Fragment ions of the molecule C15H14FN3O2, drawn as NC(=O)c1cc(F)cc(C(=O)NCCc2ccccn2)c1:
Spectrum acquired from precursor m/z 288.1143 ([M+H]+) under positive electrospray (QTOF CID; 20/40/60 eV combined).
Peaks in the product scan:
- 78.0339 13
- 83.0292 9
- 93.0135 4
- 106.0654 100
- 107.0296 5
- 110.0402 5
- 121.0088 4
- 134.0408 18
- 138.0357 5
- 166.0305 10
- 229.1143 8
- 288.1148 35
